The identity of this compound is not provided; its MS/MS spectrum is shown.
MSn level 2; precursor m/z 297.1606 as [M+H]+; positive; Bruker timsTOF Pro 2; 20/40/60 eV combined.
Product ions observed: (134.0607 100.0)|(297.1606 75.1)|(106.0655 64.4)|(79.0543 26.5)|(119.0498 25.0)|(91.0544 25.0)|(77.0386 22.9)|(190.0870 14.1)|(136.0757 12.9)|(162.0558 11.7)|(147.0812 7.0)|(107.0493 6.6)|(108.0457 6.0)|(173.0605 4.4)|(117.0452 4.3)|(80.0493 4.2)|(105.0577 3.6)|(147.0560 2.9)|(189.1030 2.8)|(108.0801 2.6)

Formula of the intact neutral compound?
C18H20N2O2
Notes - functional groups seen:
amide, benzene ring, pyrrolidine
Canonical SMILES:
c1cccc(OC2CCN(C(=O)c3cc[nH]c3C3CC3)C2)c1
